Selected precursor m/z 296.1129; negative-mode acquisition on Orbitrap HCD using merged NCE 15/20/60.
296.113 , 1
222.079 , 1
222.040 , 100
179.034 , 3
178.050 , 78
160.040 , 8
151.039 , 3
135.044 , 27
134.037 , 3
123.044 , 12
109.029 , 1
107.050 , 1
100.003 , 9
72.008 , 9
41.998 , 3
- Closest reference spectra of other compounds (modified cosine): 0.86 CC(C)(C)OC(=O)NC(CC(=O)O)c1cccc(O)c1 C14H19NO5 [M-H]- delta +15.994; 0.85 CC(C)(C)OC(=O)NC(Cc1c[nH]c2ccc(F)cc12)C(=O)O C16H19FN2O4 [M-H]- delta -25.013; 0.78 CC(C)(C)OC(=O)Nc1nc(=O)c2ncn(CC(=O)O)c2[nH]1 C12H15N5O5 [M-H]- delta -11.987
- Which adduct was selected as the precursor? [M-H]-
- Candidate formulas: C12H21F2NO3S (-2.8 ppm), C14H19NO6 (-3.6 ppm), C10H15F4N5O (-3.7 ppm); 11 CHNOPSFCl formulas within 5 ppm
- What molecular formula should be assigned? C14H19NO6
- Can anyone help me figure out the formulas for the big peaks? 222.040 C10H8NO5-, 178.050 C9H8NO3-, 160.040 C9H6NO2-, 151.039 C8H7O3-, 135.044 C8H7O2-, 123.044 C7H7O2-, 100.003 C3H2NO3-, 72.008 C2H2NO2-
- Structural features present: carboxylic acid; phenol; carbamate; benzene ring
- SMILES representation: c1cc(CC(NC(=O)OC(C)(C)C)C(=O)O)cc(O)c1O
